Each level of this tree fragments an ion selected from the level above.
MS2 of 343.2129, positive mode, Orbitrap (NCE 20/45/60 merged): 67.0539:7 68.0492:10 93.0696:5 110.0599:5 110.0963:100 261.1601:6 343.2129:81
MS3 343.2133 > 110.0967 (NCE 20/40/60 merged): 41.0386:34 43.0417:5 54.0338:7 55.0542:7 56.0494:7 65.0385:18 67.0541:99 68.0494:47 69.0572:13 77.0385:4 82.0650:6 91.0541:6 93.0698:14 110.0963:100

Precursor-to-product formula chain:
C19H27N4O2+ -(C12H15N3O2)-> C7H12N+
{"adduct": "[M+H]+", "formula": "C19H26N4O2", "smiles": "Cc1cnn(C2CC3CCC(C2)N3C(=O)CCc2c(C)noc2C)c1"}
